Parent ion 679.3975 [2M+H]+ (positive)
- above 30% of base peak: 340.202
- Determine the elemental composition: C20H25N3O2
- Annotate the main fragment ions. 340.202 C20H26N3O2+
- Which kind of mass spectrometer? Bruker timsTOF Pro 2
- Collision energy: 20 eV
- Collision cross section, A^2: 267.5
